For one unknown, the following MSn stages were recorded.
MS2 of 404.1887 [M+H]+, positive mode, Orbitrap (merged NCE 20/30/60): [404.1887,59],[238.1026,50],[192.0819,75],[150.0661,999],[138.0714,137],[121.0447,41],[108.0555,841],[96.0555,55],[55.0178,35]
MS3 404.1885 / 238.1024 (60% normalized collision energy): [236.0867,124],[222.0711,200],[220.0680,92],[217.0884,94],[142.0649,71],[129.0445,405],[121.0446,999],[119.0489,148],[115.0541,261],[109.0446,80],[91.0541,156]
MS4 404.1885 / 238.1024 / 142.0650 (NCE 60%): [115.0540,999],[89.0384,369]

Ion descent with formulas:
C23H23FN5O+, minus C7H10N4O gives C16H13FN+, minus C6H5F gives C10H8N+
Suggest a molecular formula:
C23H22FN5O
Annotated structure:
O=C(CCNc1ncccn1)NCC(c1ccc(F)cc1)c1c[nH]c2ccccc12
